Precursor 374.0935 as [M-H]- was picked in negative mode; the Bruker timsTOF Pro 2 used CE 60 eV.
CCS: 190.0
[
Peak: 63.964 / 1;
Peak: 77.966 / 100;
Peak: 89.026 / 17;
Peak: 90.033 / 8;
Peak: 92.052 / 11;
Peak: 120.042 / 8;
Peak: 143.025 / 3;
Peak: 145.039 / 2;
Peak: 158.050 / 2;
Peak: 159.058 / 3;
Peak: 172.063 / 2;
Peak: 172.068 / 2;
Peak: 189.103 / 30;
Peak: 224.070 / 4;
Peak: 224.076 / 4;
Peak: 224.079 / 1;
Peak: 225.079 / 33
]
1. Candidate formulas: C9H23ClN7O3PS (-0.4 ppm), C15H22ClN3O4S (-3.1 ppm), C19H11F2N7 (-9.7 ppm); 126 CHNOPSFCl formulas within 10 ppm
2. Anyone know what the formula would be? C15H22ClN3O4S
3. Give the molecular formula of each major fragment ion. 225.079 C11H14ClN2O-, 189.103 C11H13N2O-, 92.052 C6H6N-, 90.033 C6H4N-, 77.966 NO2S-
4. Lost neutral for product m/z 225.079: C4H7NO3S
5. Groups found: amide; methoxy; aniline nitrogen; sulfonamide; benzene ring; aryl chloride
6. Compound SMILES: CCN(CC)C(=O)c1ccc(NS(=O)(=O)N2CC(OC)C2)cc1Cl
